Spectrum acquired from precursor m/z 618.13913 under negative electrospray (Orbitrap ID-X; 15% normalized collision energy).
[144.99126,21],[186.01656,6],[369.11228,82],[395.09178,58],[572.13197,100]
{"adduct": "[M+HCOO]-", "neutral_mass": "573.1406", "formula": "C25H22F3N7O4S", "smiles": "CN(c1ccc(NC(=O)Nc2ccc(OC(F)(F)F)cc2)cc1)c1ccnc(Nc2cccc(S(N)(=O)=O)c2)n1"}
